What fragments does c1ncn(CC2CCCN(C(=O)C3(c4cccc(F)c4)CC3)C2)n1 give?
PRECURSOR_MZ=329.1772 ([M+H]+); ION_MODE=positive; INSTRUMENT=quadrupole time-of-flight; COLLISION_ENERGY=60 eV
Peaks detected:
83.0293	31
89.0391	26
109.0454	510
115.0548	999
133.0457	559
135.0612	594
